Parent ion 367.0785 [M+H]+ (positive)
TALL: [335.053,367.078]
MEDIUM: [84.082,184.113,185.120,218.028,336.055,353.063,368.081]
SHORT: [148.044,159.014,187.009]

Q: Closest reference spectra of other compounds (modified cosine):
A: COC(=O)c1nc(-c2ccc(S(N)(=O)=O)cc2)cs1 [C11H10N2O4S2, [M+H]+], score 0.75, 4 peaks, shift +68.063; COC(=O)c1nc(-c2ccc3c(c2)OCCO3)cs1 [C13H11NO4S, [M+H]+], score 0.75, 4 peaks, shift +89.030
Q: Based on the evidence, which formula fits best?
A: C16H18N2O4S2
Q: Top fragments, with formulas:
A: 353.063 C15H17N2O4S2+; 335.053 C15H15N2O3S2+; 84.082 C5H10N+
Q: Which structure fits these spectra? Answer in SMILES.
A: COC(=O)c1nc(-c2ccc(S(=O)(=O)N3CCCCC3)cc2)cs1
Q: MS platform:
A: Bruker timsTOF Pro 2
Q: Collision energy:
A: 20/40/60 eV combined
Q: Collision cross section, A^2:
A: 191.4
